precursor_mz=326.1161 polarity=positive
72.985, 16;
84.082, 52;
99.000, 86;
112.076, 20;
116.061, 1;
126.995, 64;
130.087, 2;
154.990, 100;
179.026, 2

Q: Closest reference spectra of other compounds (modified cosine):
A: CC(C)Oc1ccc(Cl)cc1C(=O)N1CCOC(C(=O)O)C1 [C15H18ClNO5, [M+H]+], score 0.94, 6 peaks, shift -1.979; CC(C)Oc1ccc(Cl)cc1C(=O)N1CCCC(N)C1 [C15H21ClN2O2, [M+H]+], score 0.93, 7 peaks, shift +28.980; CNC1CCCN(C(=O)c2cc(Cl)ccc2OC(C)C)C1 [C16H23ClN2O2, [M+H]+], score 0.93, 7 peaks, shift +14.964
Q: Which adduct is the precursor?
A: [M+H]+
Q: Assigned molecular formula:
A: C16H20ClNO4
Q: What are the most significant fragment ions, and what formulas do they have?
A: 154.990 C7H4ClO2+; 126.995 C6H4ClO+; 99.000 C5H4Cl+
Q: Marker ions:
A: 84.082 = tetrahydropyridinium (piperidine type)
Q: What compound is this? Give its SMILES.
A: CC(C)Oc1ccc(Cl)cc1C(=O)N1CCCC(C(=O)O)C1
Q: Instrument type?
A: Bruker timsTOF Pro 2
Q: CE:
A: 60 eV
Q: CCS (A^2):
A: 172.1
